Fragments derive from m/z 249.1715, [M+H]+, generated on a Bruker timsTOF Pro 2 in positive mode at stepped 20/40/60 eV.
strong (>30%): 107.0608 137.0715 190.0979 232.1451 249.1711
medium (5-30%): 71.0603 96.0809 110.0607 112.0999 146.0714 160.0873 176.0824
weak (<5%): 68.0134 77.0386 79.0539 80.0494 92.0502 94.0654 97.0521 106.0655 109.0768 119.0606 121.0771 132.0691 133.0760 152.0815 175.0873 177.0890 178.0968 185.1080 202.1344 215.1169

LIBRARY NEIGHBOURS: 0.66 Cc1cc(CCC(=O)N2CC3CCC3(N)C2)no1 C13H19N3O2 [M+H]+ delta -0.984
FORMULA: C13H20N4O
FRAGMENTS: 232.1451 C13H18N3O+, 190.0979 C10H12N3O+, 137.0715 C7H9N2O+, 112.0999 C6H12N2+, 107.0608 C6H7N2+
SMILES: NC12CCC1CN(Cc1n[nH]c3c1COCC3)C2
NAME: rac-(1R,5S)-3-({1H,4H,6H,7H-pyrano[4,3-c]pyrazol-3-yl}methyl)-3-azabicyclo[3.2.0]heptan-1-amine
